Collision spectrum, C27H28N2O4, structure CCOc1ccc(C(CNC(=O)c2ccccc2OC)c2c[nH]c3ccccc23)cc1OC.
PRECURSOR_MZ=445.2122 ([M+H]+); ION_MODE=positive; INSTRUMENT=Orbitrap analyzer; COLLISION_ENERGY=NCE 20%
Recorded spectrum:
idx | m/z | int | ion
1 | 135.0437 | 100 | C8H7O2+
2 | 293.1284 | 6 | C18H17N2O2+
3 | 328.1542 | 63 | C19H22NO4+
